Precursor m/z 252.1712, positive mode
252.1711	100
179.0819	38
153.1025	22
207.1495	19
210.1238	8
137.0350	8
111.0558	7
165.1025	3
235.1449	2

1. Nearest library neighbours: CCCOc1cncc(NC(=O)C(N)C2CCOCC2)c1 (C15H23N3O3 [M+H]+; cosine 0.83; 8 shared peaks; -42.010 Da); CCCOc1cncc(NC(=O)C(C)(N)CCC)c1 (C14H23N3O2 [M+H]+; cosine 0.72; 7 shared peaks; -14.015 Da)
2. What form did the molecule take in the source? [M+H]+
3. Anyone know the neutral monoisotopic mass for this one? 251.1634
4. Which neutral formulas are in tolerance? C13H21N3O2 (+2.2 ppm), C10H22FN3O3 (-2.4 ppm), C11H26NO3P (-4.4 ppm), C12H26ClNO2 (-5.1 ppm), C8H22ClN7 (+5.6 ppm)
5. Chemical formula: C13H21N3O2
6. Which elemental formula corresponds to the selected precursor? C13H22N3O2+
7. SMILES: CCCOc1cncc(NC(=O)C(N)C(C)C)c1
8. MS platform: Bruker timsTOF Pro 2
9. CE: 20 eV
10. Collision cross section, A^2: 167.4
